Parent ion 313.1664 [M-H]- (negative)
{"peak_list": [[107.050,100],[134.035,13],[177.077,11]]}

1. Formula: C17H22N4O2
2. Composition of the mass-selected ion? C17H21N4O2-
3. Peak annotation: 177.077 C8H9N4O-, 134.035 C6H4N3O-, 107.050 C7H7O-
4. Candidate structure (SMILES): Cc1cccc(OCCC(=O)Nc2cn[nH]c2C2CCNC2)c1
5. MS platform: Orbitrap ID-X
6. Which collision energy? NCE 60%
